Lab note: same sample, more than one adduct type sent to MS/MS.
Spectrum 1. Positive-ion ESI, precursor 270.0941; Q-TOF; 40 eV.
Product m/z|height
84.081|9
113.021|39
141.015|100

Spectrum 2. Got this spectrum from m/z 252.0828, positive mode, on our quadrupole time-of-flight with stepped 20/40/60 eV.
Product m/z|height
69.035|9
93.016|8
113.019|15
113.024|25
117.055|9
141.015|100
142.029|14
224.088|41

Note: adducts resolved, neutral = 269.0868 from 270.0941 as [M+H]+, 269.0861 from 252.0828 as [M+H-H2O]+.
FORMULA: C13H13F2NO3
FRAGMENTS: from the [M+H-H2O]+ precursor, 224.088 C12H12F2NO+; 141.015 C7H3F2O+; 113.019 C6H3F2+; 69.035 C4H5O+
SMILES: O=C(O)C1CCCCN1C(=O)c1cc(F)cc(F)c1
NAME: 1-(3,5-difluorobenzoyl)piperidine-2-carboxylic acid
